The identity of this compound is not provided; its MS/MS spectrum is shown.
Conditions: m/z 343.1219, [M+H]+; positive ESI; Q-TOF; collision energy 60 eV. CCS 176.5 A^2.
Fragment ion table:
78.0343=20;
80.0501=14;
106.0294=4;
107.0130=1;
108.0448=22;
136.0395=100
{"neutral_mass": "342.1135", "precursor_ion": "C19H20ClN2O2+", "fragments": "136.0395 C7H6NO2+; 108.0448 C6H6NO+; 106.0294 C6H4NO+; 80.0501 C5H6N+; 78.0343 C5H4N+", "formula": "C19H19ClN2O2", "rdbe": "11", "groups": "amide; benzene ring; pyridine; aryl chloride", "smiles": "Cn1cccc(C(=O)N2CC3(CCCC3)c3cccc(Cl)c32)c1=O"}
